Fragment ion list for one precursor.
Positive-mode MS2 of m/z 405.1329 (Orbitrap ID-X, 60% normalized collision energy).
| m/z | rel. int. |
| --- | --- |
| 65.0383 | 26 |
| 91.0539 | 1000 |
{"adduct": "[M+NH4]+", "fragments": "91.0539 C7H7+", "diagnostic_ions": "91.0539 = benzyl/tropylium", "formula": "C19H18ClN3O4", "groups": "carbamate; benzene ring; pyridine; piperidine; aryl chloride", "smiles": "O=C1Nc2nc(Cl)ccc2C2(CCN(C(=O)OCc3ccccc3)CC2)O1"}
